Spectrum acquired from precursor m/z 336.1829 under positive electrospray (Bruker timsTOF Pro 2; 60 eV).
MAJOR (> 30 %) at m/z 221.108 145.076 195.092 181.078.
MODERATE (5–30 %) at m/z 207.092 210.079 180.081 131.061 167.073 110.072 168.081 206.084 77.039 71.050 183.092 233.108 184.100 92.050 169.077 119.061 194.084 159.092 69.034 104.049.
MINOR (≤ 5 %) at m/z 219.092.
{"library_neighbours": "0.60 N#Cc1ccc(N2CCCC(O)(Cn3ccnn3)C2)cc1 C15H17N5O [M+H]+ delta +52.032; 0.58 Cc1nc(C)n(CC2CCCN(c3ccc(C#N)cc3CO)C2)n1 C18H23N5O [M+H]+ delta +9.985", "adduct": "[M+H]+", "neutral_mass": "335.1746", "formula": "C19H21N5O", "precursor_ion": "C19H22N5O+", "fragments": "221.108 C15H13N2+, 195.092 C13H11N2+, 145.076 C9H9N2+", "name": "N-{2-[methyl(phenyl)amino]phenyl}-4-(1H-1,2,4-triazol-1-yl)butanamide", "smiles": "CN(c1ccccc1)c1ccccc1NC(=O)CCCn1cncn1"}
